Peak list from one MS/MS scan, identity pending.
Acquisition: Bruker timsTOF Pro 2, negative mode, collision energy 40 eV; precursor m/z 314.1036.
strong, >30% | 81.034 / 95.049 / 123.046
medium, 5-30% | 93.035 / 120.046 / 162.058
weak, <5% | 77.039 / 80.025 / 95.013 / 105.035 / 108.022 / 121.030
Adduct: [M-H]-
Formula: C17H17NO5
Groups: carboxylic acid; amide; benzene ring; morpholine; furan
Smiles: Cc1ccc(C2COCCN2C(=O)c2ccc(C(=O)O)cc2)o1
